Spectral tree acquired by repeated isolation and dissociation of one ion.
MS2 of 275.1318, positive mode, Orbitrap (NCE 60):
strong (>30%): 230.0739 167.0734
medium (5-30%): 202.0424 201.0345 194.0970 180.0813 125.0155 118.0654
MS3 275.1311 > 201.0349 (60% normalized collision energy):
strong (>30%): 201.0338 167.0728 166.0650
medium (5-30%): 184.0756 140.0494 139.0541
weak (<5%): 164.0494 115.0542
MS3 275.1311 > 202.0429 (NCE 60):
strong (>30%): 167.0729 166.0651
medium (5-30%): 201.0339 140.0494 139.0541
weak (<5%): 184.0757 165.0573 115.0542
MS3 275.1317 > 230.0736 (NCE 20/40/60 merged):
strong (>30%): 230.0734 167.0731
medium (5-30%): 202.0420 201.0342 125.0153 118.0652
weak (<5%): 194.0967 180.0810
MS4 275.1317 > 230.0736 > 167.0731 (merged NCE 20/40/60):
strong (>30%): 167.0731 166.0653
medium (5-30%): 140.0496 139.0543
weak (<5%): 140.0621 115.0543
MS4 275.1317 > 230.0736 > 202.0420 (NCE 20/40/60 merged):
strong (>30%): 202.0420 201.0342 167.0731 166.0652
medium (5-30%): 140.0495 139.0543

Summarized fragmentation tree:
C16H20ClN2+ -(C4H12N)-> C12H8ClN+
C16H20ClN2+ -(C4H11N)-> C12H9ClN+
C16H20ClN2+ -(C2H7N)-> C14H13ClN+ -(C2H4Cl)-> C12H9N+
C16H20ClN2+ -(C2H7N)-> C14H13ClN+ -(C2H4)-> C12H9ClN+
{"adduct": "[M+H]+", "formula": "C16H19ClN2", "class": "Organoheterocyclic compounds > Pyridines and derivatives > Pheniramines", "smiles": "c1cccnc1C(CCN(C)C)c1ccc(Cl)cc1", "name": "Dexchlorpheniramine"}
